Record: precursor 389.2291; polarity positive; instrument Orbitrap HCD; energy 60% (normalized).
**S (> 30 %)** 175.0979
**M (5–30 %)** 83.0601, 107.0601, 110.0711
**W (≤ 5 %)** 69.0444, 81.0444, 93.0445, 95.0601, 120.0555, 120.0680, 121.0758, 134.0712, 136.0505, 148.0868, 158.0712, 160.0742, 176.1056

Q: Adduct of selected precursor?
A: [M+H]+
Q: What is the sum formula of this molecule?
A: C19H28N6O3
Q: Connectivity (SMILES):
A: CC(NC(=O)NC(c1nccn1C)c1nccn1C)C1CC(C(=O)O)C1(C)C
